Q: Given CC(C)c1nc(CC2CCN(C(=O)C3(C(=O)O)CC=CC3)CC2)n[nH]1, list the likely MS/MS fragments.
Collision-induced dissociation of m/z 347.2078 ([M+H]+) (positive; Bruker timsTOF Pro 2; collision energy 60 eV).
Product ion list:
abundant, over 30%: m/z 125.096, 138.103 [C7H12N3+], 164.119 [C9H14N3+], 192.150 [C11H18N3+]
less abundant, 5 to 30%: m/z 150.103 [C8H12N3+], 162.103 [C9H12N3+], 176.119 [C10H14N3+], 180.150 [C10H18N3+]
